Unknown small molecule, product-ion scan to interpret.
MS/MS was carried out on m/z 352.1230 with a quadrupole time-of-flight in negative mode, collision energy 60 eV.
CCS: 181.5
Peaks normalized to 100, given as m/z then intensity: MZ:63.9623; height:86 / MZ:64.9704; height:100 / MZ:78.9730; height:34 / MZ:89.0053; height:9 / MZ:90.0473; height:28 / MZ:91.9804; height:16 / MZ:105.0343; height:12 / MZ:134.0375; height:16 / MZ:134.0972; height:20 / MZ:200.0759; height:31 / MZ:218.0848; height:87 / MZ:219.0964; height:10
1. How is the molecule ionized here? [M-H]-
2. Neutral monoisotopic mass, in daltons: 353.1297
3. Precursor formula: C17H22NO5S-
4. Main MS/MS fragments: 218.0848 C9H16NO3S-; 200.0759 C9H14NO2S-; 78.9730 HNO2S-; 64.9704 HO2S-; 63.9623 O2S-
5. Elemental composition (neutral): C17H23NO5S
6. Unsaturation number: 7
7. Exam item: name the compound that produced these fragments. 3-{[({1-oxaspiro[4.4]nonan-2-yl}methyl)sulfamoyl]methyl}benzoic acid
8. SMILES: C1CC2(CCCC2)OC1CNS(=O)(=O)Cc1cccc(C(=O)O)c1
